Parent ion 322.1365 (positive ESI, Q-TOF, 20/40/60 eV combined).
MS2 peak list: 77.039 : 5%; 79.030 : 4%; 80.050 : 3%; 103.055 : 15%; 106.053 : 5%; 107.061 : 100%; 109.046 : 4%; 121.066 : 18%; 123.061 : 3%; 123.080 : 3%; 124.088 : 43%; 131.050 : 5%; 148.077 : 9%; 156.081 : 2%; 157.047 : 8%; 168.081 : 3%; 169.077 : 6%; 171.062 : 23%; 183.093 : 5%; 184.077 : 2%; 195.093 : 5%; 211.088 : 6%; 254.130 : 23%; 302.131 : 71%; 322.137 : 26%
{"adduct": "[M+H]+", "formula": "C16H17F2N3O2", "precursor_ion": "C16H18F2N3O2+", "fragments": "302.131 C16H17FN3O2+; 171.062 C9H9F2O+; 157.047 C8H7F2O+; 123.080 C8H11O+", "smiles": "CC(NC(=O)CCc1cccc(OC(F)F)c1)c1cnccn1"}
